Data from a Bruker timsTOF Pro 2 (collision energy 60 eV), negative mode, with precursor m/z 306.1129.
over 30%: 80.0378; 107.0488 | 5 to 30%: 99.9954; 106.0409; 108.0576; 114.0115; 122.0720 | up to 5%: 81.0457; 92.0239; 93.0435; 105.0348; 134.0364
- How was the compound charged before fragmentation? [M-H]-
- Elemental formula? C14H18ClN5O
- Structural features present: amide, tertiary amine, piperazine, imidazole, aryl chloride
- What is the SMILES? CN1CCN(C(=O)c2cc(Cl)cn2C)CC1c1ncc[nH]1
- Library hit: 4-(4-chloro-1-methyl-1H-pyrrole-2-carbonyl)-2-(1H-imidazol-2-yl)-1-methylpiperazine
